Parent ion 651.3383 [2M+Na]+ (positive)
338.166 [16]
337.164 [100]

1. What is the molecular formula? C17H22N4O2
2. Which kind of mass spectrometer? Bruker timsTOF Pro 2
3. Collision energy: 20 eV
4. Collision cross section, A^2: 245.3
